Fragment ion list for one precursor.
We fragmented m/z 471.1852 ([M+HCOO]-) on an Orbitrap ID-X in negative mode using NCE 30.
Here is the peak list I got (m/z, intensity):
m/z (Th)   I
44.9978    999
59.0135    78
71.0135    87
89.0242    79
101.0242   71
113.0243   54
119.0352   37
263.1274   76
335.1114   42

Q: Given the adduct [M+HCOO]-, what is the neutral mass? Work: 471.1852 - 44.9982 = 426.1870 Da.
Entry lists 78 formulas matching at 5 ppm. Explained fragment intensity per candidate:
C25H30O4S +1.2 ppm, 100%
C18H22N10O3 -1.5 ppm, 100%
C17H26N6O7 +1.6 ppm, 100%
C21H30O9 -4.7 ppm, 100%
Coverage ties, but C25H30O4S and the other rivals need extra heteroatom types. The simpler C21H30O9 is right (-4.7 ppm; RDBE 7).
Assigned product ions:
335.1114 C17H19O7-, loss of C5H12O4
263.1274 C15H19O4-, loss of C7H12O7
119.0352 C4H7O4-, loss of C18H24O7
113.0243 C5H5O3-, loss of C17H26O8; hexuronic-acid or hexose ring fragment
101.0242 C4H5O3-, loss of C18H26O8
89.0242 C3H5O3-, loss of C19H26O8
71.0135 C3H3O2-, loss of C19H28O9
59.0135 C2H3O2-, loss of C20H28O9; acetate or sugar cross-ring ion
44.9978 CHO2-, loss of C21H30O9
All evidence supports C21H30O9 with the connectivity C=C1C(=O)OC2C1CCC(C)(O)C1CC(OC3OC(CO)C(O)C(O)C3O)C(=C)C21.
To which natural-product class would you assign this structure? Terpenoids; Sesquiterpenoids; Guaiane sesquiterpenoids
